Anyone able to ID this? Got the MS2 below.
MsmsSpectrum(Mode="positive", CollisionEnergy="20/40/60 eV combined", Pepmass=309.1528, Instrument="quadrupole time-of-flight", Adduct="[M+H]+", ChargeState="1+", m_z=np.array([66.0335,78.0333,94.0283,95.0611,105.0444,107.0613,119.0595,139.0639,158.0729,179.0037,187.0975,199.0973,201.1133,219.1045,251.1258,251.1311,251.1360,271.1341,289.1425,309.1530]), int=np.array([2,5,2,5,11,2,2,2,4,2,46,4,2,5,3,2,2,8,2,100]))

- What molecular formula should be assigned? C15H18F2N4O
- Degree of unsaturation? 8
- Structural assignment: Cc1cnn(-c2cccc(N3CCC(F)(F)C(CO)C3)n2)c1
